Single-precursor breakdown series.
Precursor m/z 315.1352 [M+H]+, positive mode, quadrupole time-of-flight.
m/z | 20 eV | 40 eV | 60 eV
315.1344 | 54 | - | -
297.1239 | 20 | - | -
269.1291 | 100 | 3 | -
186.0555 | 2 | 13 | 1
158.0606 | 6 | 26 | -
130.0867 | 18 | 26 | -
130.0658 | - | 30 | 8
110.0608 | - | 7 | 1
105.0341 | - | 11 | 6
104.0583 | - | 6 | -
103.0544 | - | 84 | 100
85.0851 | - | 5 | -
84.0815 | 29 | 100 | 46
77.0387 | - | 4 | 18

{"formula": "C17H18N2O4", "smiles": "C1CCC(C(=O)O)N(C(=O)Cc2coc(-c3ccccc3)n2)C1"}
